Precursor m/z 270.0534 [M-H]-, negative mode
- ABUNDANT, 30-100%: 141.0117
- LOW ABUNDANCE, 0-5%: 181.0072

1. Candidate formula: C12H14ClNO4
2. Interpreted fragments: 141.0117 C7H6ClO-
3. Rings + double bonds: 6
4. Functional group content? carboxylic acid; amide; benzene ring; aryl chloride
5. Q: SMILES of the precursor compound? Cc1cc(Cl)ccc1OCC(=O)N(C)CC(=O)O
6. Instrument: Bruker timsTOF Pro 2
7. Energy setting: 20 eV
8. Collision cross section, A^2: 163.4
